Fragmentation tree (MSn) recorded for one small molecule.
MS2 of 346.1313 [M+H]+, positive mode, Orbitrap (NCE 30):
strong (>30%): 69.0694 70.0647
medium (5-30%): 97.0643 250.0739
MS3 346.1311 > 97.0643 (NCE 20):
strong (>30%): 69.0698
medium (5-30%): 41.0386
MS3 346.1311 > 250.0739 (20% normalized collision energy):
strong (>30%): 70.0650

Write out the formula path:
C18H21ClN3O2+ -(C12H12ClN3O)-> C6H9O+
C18H21ClN3O2+ -(C6H8O)-> C12H13ClN3O+
FORMULA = C18H20ClN3O2
NAME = 3-(3-CHLOROPHENYL)-5-(1-CYCLOPENTANECARBONYLPYRROLIDIN-2-YL)-1,2,4-OXADIAZOLE
SMILES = O=C(C1CCCC1)N1CCCC1c1nc(-c2cccc(Cl)c2)no1
